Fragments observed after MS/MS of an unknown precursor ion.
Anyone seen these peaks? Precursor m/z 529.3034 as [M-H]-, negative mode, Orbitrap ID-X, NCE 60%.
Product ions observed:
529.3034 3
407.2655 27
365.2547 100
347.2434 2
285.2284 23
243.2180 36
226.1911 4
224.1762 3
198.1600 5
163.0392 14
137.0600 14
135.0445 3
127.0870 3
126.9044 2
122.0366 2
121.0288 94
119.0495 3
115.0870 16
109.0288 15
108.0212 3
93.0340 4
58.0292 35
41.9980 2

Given [M-H]-, one obtains M = 529.3034 + 1.0073 = 530.3107 Da.
There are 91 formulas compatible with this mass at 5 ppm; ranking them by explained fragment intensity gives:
C28H42N4O6 +0.5 ppm, 99%
C21H42N10O4S -0.8 ppm, 99%
C26H44F2N4O3S +0.9 ppm, 99%
C25H43FN4O7 -1.7 ppm, 99%
C23H43ClN8O4 +2.1 ppm, 92%
Result: C28H42N4O6 (+0.5 ppm, RDBE 10). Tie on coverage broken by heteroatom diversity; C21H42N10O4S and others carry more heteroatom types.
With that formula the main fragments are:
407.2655 C21H35N4O4-, loss of C7H6O2
365.2547 C19H33N4O3-, loss of C9H8O3
285.2284 C14H29N4O2-, loss of C14H12O4
243.2180 C12H27N4O-, loss of C16H14O5
163.0392 C9H7O3-, loss of C19H34N4O3
121.0288 C7H5O2-, loss of C21H36N4O4
115.0870 C5H11N2O-, loss of C23H30N2O5
109.0288 C6H5O2-, loss of C22H36N4O4
58.0292 C2H4NO-, loss of C26H37N3O5
Which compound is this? Kukoamine A, C28H42N4O6, SMILES O=C(CCc1ccc(O)c(O)c1)NCCCNCCCCNCCCNC(=O)CCc1ccc(O)c(O)c1.
